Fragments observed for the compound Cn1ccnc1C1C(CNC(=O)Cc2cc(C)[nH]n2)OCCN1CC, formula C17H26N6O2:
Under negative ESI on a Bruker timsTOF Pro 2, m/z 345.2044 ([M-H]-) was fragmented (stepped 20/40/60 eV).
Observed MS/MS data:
mz,norm. int.
95.0617,24
121.0407,17
134.0715,12
162.0682,10
256.1175,7
257.1279,36
257.1389,6
345.2038,100
